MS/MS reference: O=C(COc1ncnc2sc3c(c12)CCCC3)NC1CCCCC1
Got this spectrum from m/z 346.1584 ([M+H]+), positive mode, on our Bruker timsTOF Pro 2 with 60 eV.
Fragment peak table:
large (>30%) | 180.048, 189.049 [C10H9N2S+], 207.059 [C10H11N2OS+]
medium (5-30%) | 91.054, 118.066 [C8H8N+], 125.043, 135.027, 152.017, 162.038, 179.029 [C8H7N2OS+], 191.050, 219.059 [C11H11N2OS+]
Ion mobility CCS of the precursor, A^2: 191.3
